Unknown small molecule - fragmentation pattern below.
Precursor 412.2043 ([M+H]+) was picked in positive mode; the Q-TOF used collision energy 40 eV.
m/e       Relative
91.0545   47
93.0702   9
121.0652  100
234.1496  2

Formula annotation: C23H26FN3O3
Q: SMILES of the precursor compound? C1CCOC1CN(Cc1nc(-c2ccc(C)c(F)c2)no1)Cc1ccccc1OC
